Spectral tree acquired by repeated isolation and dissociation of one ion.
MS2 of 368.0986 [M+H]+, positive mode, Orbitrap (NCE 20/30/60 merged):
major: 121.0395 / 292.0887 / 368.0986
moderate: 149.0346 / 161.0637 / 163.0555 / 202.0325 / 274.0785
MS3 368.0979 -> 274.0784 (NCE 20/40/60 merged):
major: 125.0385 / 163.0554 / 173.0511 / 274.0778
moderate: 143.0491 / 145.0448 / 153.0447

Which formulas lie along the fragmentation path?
C18H15FN5OS+ -(CH6N2OS)-> C17H9FN3+
formula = C18H14FN5OS
class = Anilides
smiles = CC1(c2cc(NC(=O)c3ccc(C#N)cn3)ccc2F)C=CSC(N)=N1
name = Atabecestat
